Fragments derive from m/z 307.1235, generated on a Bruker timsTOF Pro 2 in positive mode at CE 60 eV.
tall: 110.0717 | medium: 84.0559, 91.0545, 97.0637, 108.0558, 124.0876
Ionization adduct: [M+H]+. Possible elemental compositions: C22H14N2 (+1.7 ppm), C13H20ClF5 (-3.7 ppm), C14H18N4O2S (+3.8 ppm); 44 CHNOPSFCl formulas within 10 ppm. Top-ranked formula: C14H18N4O2S. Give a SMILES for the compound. Cc1cccc(S(=O)(=O)N2CCC(c3nncn3C)C2)c1.
